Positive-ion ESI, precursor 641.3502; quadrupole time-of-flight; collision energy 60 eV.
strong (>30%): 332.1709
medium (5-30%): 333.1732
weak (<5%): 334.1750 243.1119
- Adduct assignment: [2M+Na]+
- Provide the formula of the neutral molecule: C14H23N5O3
- Double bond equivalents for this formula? 6
- Please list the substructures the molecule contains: methoxy, urea, morpholine, pyrrolidine
- Molecular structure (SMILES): COC1CN(C(=O)N2CC(C)OC(C)C2)CC1c1c[nH]nn1
